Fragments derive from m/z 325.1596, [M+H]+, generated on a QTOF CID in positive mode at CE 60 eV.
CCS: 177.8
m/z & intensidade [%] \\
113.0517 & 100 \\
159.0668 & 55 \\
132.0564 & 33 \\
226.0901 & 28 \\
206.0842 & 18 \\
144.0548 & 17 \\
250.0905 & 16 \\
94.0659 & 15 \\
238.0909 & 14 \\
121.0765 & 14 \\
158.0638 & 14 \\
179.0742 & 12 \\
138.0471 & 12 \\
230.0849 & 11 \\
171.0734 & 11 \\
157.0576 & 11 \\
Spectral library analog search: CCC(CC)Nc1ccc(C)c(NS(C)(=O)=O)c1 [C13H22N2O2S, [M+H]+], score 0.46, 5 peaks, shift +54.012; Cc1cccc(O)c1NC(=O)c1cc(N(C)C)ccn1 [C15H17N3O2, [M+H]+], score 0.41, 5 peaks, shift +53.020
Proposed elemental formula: C14H18F2N6O
Which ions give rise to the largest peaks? 226.0901 C9H10F2N5+, 159.0668 C8H7N4+, 144.0548 C8H6N3+
Count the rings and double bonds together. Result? 8
What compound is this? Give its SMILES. c1(C(F)F)cc(C)nn1-c1cc(NC(C(N)=O)C(C)C)ncn1
